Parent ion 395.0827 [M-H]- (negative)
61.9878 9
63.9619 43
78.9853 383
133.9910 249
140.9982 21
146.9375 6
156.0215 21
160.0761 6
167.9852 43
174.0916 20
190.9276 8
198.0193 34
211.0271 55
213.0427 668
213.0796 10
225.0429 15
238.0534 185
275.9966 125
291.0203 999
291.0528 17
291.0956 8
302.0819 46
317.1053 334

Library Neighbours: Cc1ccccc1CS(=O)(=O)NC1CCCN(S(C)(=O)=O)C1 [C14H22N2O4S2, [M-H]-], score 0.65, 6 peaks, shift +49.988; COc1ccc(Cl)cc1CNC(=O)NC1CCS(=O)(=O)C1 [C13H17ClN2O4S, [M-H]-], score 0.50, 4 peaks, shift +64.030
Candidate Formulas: C12H22ClN6O3PS (-0.1 ppm), C19H22ClFN2S2 (+0.7 ppm), C18H21ClN2O4S (-2.7 ppm); 105 CHNOPSFCl formulas within 5 ppm
Formula: C18H21ClN2O4S
Smiles: COc1ccc(NC(=O)CN(CCc2ccccc2)S(C)(=O)=O)cc1Cl
Instrument: Orbitrap ID-X
Collision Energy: 30% (normalized)
